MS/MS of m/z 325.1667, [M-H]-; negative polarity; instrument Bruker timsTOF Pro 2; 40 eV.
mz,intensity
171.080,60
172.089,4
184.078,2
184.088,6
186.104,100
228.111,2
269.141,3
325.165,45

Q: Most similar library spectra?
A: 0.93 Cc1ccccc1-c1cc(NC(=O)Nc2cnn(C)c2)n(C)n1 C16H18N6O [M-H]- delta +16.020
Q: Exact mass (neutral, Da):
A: 326.1743
Q: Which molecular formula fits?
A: C18H22N4O2
Q: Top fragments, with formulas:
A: 186.104 C11H12N3-; 184.088 C11H10N3-; 172.089 C10H10N3-
Q: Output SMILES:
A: Cc1ccccc1-c1cc(NC(=O)CN2CCCCC2=O)n(C)n1
Q: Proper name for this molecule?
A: N-[1-methyl-3-(2-methylphenyl)-1H-pyrazol-5-yl]-2-(2-oxopiperidin-1-yl)acetamide
